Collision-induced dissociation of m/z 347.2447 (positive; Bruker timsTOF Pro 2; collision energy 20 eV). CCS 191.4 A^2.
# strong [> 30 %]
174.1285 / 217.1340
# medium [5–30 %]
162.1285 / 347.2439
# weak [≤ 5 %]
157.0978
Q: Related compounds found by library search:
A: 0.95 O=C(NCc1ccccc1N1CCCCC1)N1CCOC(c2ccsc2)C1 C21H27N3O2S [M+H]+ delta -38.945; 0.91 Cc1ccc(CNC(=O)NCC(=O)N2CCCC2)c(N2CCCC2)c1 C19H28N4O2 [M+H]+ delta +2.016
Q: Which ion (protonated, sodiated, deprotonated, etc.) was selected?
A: [M+H]+
Q: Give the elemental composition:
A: C19H30N4O2
Q: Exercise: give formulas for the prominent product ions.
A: 217.1340 C13H17N2O+; 174.1285 C12H16N+; 162.1285 C11H16N+; 157.0978 C7H13N2O2+
Q: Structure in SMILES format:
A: Cc1ccc(CNC(=O)NCC(=O)NC(C)(C)C)c(N2CCCC2)c1
